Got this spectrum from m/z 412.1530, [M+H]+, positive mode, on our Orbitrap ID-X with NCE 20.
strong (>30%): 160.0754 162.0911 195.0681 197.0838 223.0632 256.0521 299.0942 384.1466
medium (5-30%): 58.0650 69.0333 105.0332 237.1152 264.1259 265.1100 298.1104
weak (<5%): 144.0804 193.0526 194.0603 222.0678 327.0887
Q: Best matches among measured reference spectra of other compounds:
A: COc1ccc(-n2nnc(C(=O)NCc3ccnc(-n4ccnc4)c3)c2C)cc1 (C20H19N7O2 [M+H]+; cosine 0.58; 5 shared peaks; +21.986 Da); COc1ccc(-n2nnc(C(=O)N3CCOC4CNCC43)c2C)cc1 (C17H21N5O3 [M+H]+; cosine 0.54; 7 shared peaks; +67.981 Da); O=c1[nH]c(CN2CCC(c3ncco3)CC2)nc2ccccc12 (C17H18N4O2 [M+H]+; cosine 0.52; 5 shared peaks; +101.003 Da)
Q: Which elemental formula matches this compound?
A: C21H22ClN5O2
Q: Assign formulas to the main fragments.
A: 265.1100 C14H18ClN2O+, 223.0632 C11H12ClN2O+, 197.0838 C10H14ClN2+, 195.0681 C10H12ClN2+, 58.0650 C3H8N+
Q: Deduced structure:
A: CCC(C(=O)N1CCN(c2cccc(Cl)c2)CC1)n1nnc2ccccc2c1=O
